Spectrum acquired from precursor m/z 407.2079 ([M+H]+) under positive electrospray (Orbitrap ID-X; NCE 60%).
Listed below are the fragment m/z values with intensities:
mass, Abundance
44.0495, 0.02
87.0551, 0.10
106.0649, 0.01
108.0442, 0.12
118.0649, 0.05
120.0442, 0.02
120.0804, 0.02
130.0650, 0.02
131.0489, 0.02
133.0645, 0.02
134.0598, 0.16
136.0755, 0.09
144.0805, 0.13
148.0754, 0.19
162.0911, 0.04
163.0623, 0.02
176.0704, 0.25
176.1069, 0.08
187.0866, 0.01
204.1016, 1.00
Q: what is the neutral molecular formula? C23H26N4O3
Which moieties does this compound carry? lactam; urea; benzene ring; indole
Can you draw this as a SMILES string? CCOc1ccc(N2CC(NC(=O)NCCn3ccc4ccccc43)CC2=O)cc1
